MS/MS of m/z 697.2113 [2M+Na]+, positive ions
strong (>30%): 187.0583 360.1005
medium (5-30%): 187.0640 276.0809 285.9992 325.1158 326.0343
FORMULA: C15H17ClFN5O
FRAGMENTS: 187.0640 C9H9FN2Na+; 187.0583 C7H8N4NaO+
NAME: 1-[(2-chloro-6-fluorophenyl)methyl]-1-methyl-3-({5H,6H,7H-pyrrolo[2,1-c][1,2,4]triazol-3-yl}methyl)urea
SMILES: CN(Cc1c(F)cccc1Cl)C(=O)NCc1nnc2n1CCC2
INSTRUMENT: Bruker timsTOF Pro 2
COLLISION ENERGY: 60 eV
CCS: 249.0
